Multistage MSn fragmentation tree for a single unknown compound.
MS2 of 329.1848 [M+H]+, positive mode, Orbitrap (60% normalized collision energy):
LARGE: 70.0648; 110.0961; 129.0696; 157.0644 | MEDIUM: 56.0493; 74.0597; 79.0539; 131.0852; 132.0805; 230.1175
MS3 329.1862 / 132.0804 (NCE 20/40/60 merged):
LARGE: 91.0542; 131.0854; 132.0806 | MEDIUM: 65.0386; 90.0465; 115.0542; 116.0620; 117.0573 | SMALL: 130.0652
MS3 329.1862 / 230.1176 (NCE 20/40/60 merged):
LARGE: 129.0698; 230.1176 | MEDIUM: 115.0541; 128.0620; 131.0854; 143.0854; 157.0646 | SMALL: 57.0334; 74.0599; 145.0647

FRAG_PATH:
C19H25N2O3+, minus C10H15NO3 gives C9H10N+
C19H25N2O3+, minus C5H9NO gives C14H16NO2+
Formula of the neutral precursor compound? C19H24N2O3
Give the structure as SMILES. CN(CC(O)CN1C(=O)CC2(CCc3ccccc32)C1=O)C1CC1
